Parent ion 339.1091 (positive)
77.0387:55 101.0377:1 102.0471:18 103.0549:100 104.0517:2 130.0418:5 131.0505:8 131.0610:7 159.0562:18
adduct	[M+H]+
formula	C17H14N4O4
precursor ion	C17H15N4O4+
rdbe	13
groups	amide, nitro, benzene ring
smiles	Cc1c(NC(=O)Cc2n[nH]c(=O)c3ccccc23)cccc1[N+](=O)[O-]
instrument	Bruker timsTOF Pro 2
collision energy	60 eV
ccs	184.6
